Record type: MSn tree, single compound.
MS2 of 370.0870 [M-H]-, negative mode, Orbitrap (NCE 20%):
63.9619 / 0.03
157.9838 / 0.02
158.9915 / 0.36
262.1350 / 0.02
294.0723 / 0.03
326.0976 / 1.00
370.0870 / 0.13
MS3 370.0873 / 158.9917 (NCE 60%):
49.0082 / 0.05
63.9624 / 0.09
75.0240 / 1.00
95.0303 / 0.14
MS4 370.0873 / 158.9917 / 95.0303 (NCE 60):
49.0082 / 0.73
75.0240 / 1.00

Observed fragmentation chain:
C15H17FN3O5S-, minus C9H13N3O3 gives C6H4FO2S-, minus O2S gives C6H4F-
1. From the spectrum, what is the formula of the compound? C15H18FN3O5S
2. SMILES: COCCn1nc(C)c(NS(=O)(=O)c2ccc(C(=O)O)c(F)c2)c1C
